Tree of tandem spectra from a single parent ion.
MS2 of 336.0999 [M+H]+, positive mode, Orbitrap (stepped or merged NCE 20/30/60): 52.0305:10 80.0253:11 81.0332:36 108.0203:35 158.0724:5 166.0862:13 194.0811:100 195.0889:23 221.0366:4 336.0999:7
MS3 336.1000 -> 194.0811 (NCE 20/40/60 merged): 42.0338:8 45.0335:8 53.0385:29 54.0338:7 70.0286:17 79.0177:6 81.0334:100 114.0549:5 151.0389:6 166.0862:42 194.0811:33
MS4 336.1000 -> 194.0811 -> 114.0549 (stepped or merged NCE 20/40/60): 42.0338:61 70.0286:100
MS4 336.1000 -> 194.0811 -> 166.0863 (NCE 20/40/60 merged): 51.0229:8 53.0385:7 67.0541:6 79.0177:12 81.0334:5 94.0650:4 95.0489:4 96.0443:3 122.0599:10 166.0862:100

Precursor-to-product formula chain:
C17H19ClNO4+ -(C7H7ClO)-> C10H12NO3+ -(C5H4O)-> C5H8NO2+
C17H19ClNO4+ -(C7H7ClO)-> C10H12NO3+ -(CO)-> C9H12NO2+
formula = C17H18ClNO4
smiles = c1(Cl)ccc(OCc2ccc(C(=O)N3CCOCC3)o2)cc1C
name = 4-chloro-3-methylphenyl [5-(4-morpholinylcarbonyl)-2-furyl]methyl ether
